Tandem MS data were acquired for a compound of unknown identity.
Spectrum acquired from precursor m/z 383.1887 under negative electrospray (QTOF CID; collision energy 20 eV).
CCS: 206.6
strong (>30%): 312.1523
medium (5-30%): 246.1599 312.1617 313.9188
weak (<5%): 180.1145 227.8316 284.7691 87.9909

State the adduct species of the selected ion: [M-H]-
Determine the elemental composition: C21H25FN4O2
Functional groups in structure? amide, tertiary amine, urea, benzene ring, piperazine, aryl fluoride
Predicted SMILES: C1CN(C(C(=O)Nc2ccc(F)cc2)c2ccccc2)CCN1C(=O)NCC
Compound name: N-ethyl-4-{[(4-fluorophenyl)carbamoyl](phenyl)methyl}piperazine-1-carboxamide
